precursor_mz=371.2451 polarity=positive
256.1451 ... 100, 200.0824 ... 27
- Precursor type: [M+H]+
- Give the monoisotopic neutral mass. 370.2369
- What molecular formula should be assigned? C21H30N4O2
- Report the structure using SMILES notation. Cc1c(C(C)(C)C)nn(-c2ccccc2)c1NC(=O)N1CCC(C)(O)CC1
- Instrument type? Bruker timsTOF Pro 2
- CE: 40 eV
- Collision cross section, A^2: 197.4
